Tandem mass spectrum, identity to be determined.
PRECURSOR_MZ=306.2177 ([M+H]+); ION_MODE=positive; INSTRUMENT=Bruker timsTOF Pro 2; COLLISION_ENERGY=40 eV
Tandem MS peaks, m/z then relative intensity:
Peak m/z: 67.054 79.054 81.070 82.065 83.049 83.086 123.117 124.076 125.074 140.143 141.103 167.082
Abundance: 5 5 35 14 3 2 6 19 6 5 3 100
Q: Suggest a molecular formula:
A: C17H27N3O2
Q: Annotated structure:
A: Cc1noc(C)c1CCNC(=O)NC1CC1C1CCCCC1
